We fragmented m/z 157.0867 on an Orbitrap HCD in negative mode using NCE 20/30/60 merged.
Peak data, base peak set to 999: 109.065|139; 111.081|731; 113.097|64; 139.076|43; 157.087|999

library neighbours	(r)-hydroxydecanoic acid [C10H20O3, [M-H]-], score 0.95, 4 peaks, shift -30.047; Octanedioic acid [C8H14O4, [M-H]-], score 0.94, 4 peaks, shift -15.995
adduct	[M-H]-
candidate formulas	C8H14O3 (-2.0 ppm)
formula	C8H14O3
fragments	139.076 C8H11O2-; 113.097 C7H13O-; 111.081 C7H11O-; 109.065 C7H9O-
neutral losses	H2O (water) to 139.076, CO2 (carbon dioxide) to 113.097, CH2O2 (formic acid (or H2O + CO)) to 111.081
groups	carboxylic acid; alcohol
smiles	O=C(O)CC1CCCCC1O
